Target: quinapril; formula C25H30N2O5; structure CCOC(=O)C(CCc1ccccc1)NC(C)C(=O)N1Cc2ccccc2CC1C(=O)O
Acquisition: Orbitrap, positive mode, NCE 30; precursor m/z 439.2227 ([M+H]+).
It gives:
m/z (Th)  RelativeIntensity
234.149  100
130.086  17
160.112  12
134.096  7
117.069  4
